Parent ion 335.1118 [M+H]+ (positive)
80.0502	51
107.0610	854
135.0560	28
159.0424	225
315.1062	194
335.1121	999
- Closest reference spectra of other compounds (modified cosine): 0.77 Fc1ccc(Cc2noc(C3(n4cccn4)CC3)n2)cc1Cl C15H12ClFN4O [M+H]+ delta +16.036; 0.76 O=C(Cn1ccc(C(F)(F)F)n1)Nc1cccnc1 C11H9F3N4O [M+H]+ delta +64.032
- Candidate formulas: C16H13F3N4O (+1.1 ppm), C17H18O7 (-2.2 ppm), C10H15FN6O6 (+2.4 ppm), C12H20FN4O2PS (+5.0 ppm), C11H22ClF2N2O3P (+6.2 ppm); 87 CHNOPSFCl formulas within 10 ppm
- what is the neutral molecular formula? C16H13F3N4O
- Annotated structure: FC(F)(F)c1ccc(Cc2noc(C3(n4cccn4)CC3)n2)cc1
- Which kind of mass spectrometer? Bruker timsTOF Pro 2
- Which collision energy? 20 eV
- Collision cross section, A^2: 173.5
